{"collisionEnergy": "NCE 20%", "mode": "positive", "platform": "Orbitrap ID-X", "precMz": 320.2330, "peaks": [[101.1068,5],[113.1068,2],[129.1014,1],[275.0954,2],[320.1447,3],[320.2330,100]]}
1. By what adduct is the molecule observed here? [M+H]+
2. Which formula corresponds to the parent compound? C18H29N3O2
3. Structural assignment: CN1CCN(CC#CCOC2CCN(C(=O)C3CC3)CC2)CC1
